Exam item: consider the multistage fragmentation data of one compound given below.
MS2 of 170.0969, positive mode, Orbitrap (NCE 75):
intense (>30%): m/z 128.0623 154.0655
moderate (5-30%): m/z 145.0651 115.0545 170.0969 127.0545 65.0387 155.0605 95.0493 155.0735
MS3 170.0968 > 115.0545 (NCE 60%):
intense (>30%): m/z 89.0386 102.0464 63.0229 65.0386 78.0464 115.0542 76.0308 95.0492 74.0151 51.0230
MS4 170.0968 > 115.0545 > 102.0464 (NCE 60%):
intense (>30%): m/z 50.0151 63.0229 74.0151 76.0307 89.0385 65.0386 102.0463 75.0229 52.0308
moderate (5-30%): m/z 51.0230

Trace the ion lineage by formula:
C12H12N+ -(C3H5N)-> C9H7+ -(CH)-> C8H6+
ADDUCT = [M]+
FORMULA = C12H12N+
SMILES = C[n+]1ccc(-c2ccccc2)cc1
NAME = Cyperquat
